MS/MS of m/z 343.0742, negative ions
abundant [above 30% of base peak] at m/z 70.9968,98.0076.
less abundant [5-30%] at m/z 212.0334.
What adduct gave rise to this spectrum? [M-H]-
Formulas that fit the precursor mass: C15H15F3N2O2S (+2.5 ppm), C12H14ClFN6O3 (+4.3 ppm), C12H16N4O6S (+7.0 ppm); 109 CHNOPSFCl formulas within 10 ppm
What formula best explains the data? C15H15F3N2O2S
What's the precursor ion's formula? C15H14F3N2O2S-
Which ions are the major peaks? 212.0334 C10H5F3NO-
Functional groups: amide; methoxy; benzene ring; thiazole; trifluoromethyl
Write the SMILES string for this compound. COCC(NC(=O)c1scnc1C)c1cccc(C(F)(F)F)c1
Which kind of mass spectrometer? Bruker timsTOF Pro 2
Collision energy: 40 eV
CCS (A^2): 177.1
